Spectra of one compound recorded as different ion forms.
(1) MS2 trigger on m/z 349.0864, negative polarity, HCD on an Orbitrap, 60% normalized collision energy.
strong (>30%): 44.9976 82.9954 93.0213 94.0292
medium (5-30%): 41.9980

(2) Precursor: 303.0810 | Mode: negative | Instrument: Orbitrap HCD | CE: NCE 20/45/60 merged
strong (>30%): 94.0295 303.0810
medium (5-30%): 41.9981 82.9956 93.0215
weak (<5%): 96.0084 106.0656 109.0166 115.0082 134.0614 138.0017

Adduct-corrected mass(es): 304.0882 from 349.0864 as [M+HCOO]-, 304.0883 from 303.0810 as [M-H]-.
Formula	C15H16N2O3S
Fragments	from the [M+HCOO]- precursor, 94.0292 C5H4NO-; 82.9954 C4H3S-; 41.9980 CNO-
Smiles	O(c1cc(C(=O)NCc2cccs2)ccn1)C1CCOC1
